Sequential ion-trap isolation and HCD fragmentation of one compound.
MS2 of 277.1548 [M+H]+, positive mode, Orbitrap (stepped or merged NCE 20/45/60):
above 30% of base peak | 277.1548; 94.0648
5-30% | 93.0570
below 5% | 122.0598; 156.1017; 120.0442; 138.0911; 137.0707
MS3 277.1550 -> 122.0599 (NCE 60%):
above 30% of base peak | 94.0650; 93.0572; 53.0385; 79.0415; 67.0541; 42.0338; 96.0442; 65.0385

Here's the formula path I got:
C15H21N2O3+ -(C8H13NO2)-> C7H8NO+
Formula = C15H20N2O3
Smiles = C(=O)(c1ccnc(C)c1)N1CCC(CCC(=O)O)CC1
